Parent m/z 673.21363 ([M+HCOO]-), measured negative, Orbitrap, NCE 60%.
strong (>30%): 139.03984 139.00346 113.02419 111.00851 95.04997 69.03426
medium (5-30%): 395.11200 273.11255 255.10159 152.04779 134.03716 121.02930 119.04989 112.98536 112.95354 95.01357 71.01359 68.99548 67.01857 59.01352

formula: C32H36O13
class: Phenylpropanoids and polyketides / Macrolides and analogues
smiles: CC=C1C(OC2OC(CO)C(O)C(O)C2O)OC=C2C(=O)OCCc3ccc(O)c(c3)Oc3ccc(cc3)CCOC(=O)CC21
